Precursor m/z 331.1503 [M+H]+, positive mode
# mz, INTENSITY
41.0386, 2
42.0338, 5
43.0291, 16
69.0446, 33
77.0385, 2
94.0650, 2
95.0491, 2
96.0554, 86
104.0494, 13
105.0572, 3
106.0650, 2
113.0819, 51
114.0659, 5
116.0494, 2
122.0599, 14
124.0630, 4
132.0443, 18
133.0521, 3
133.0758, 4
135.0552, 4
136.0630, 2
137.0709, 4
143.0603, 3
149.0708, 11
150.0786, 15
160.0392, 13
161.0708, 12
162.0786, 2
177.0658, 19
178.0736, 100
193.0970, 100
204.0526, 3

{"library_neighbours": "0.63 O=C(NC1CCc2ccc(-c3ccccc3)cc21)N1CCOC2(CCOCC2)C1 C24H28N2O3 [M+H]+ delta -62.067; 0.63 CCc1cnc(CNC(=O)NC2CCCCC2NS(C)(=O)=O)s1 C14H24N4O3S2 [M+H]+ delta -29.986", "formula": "C15H18N6O3", "smiles": "COc1cc2c(cc1NC(=O)NCc1cnn(C)n1)NC(=O)CC2", "instrument": "Orbitrap ID-X, MSn scans merged into one pseudo-MS2", "collision_energy": "merged NCE 20/30/40/60"}
